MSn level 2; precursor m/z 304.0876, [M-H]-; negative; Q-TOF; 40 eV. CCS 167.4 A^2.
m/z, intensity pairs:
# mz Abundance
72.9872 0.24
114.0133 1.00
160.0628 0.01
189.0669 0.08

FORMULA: C13H15N5O2S
SMILES: CNC(=O)c1cccc(CNC(=O)Nc2nnc(C)s2)c1
NAME: N-methyl-3-({[(5-methyl-1,3,4-thiadiazol-2-yl)carbamoyl]amino}methyl)benzamide
